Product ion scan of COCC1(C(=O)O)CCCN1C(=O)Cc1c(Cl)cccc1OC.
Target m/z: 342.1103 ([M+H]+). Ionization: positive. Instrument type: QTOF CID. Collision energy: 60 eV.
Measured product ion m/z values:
>30%:
125.016 [C7H6Cl+], 114.092 [C6H12NO+], 82.066 [C5H8N+]
5-30%:
89.039 [C7H5+], 155.026 [C8H8ClO+], 99.000 [C5H4Cl+], 110.061 [C6H8NO+], 91.055 [C7H7+], 128.071 [C6H10NO2+]
<5%:
100.077 [C5H10NO+], 127.032 [C7H8Cl+], 86.061 [C4H8NO+], 67.043 [C4H5N+]
